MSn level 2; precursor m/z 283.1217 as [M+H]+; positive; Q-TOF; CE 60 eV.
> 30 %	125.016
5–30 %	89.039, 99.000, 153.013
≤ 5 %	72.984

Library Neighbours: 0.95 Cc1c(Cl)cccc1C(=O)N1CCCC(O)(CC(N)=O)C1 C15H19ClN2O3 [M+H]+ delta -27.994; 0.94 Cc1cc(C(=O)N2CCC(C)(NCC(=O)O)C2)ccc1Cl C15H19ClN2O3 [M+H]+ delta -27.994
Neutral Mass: 282.1135
Formula: C14H19ClN2O2
Fragments: 125.016 C7H6Cl+, 89.039 C7H5+
Smiles: Cc1ccc(C(=O)NCC2CN(C)CCO2)cc1Cl
